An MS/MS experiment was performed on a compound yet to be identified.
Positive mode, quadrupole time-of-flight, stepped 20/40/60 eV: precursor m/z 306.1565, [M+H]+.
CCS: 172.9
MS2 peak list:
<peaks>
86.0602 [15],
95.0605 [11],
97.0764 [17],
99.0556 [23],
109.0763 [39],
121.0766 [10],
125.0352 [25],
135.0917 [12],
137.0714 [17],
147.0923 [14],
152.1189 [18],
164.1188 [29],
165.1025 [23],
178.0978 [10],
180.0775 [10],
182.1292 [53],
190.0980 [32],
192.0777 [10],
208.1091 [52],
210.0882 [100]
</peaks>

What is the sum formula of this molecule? C14H19N5O3
Write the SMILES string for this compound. Cc1conc1NC(=O)NC1CCOC1c1cnn(C)c1C
Name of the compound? 1-[(2R,3S)-2-(1,5-dimethyl-1H-pyrazol-4-yl)oxolan-3-yl]-3-(4-methyl-1,2-oxazol-3-yl)urea
